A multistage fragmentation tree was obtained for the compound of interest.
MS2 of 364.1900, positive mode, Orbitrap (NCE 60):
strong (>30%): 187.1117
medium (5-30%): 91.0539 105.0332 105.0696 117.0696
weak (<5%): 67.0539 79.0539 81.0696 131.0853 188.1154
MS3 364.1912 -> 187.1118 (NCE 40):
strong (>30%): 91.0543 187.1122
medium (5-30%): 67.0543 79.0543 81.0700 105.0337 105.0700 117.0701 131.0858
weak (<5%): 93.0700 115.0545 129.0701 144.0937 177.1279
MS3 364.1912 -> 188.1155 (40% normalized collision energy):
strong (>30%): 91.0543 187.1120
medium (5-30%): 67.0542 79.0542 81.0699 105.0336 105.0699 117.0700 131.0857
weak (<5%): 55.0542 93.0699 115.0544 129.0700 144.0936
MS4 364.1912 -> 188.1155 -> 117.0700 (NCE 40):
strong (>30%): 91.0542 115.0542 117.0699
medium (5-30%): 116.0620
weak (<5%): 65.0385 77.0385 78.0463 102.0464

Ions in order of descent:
C23H26NO3+ -(C10H11NO2)-> C13H15O+
{"adduct": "[M+H]+", "formula": "C23H25NO3", "name": "3-[2-(4-cyclohexylphenyl)-2-oxoethyl]-3-hydroxy-5-methyl-1,3-dihydro-2H-indol-2-one", "smiles": "Cc1ccc2c(c1)C(O)(CC(=O)c1ccc(C3CCCCC3)cc1)C(=O)N2"}
